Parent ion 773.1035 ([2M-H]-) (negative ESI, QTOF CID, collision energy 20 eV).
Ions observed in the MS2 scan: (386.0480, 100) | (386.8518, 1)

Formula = C14H17N3O6S2
